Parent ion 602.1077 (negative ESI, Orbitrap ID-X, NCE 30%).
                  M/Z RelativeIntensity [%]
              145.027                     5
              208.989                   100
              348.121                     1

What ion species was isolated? [M-H]-. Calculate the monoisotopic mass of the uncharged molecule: 603.1150. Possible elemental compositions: C27H23F6NO6S (-0.1 ppm), C30H21Cl2F2N7O (-0.5 ppm), C15H27F6N3O13S (-3.2 ppm), C22H22Cl2F3N9O4 (+4.3 ppm); 439 CHNOPSFCl formulas within 5 ppm. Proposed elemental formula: C27H23F6NO6S. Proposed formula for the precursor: C27H22F6NO6S-. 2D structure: CC(C)(CC1CN(S(=O)(=O)c2cccc(C(F)(F)F)c2)c2cc(-c3cc(F)cc(OC(F)F)c3)ccc2O1)C(=O)O. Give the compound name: Cintirorgon.
